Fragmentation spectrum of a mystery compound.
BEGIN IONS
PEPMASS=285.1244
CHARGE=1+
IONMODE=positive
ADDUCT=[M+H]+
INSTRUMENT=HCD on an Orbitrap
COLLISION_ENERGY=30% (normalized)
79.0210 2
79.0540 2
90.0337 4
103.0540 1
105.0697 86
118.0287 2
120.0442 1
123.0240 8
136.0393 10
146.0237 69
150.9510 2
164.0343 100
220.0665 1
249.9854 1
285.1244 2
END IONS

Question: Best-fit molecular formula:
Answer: C16H16N2O3
Question: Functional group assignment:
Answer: amide, benzene ring
Question: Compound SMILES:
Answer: O=C(NO)c1cccc(C(=O)NCCc2ccccc2)c1
